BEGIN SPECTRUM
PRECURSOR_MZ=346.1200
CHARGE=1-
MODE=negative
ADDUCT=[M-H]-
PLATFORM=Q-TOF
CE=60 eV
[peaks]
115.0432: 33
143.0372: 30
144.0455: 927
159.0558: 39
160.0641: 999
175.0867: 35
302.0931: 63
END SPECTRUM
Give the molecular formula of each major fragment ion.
302.0931 C18H12N3O2-, 175.0867 C10H11N2O-, 160.0641 C9H8N2O-, 159.0558 C9H7N2O-, 144.0455 C9H6NO-
Q: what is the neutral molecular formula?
C20H17N3O3
How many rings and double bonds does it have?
14
What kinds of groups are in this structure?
amide, lactam, benzene ring, pyridine
What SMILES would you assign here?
CN1C(=O)CCc2cc(NC(=O)c3c[nH]c4ccccc4c3=O)ccc21
